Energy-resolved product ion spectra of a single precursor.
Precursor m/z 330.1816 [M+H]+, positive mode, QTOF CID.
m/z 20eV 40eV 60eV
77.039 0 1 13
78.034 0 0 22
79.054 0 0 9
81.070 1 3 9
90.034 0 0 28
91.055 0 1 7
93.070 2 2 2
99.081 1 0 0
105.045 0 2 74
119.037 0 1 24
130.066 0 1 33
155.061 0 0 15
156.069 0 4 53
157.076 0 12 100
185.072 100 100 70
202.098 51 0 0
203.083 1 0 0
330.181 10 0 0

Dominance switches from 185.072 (C11H9N2O+) to 157.076 (C10H9N2+) across the collision energy range.
{"formula": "C18H23N3O3", "smiles": "C1(CCO)(NC(=O)c2nc(C3CC3)n3ccccc23)CCOCC1"}
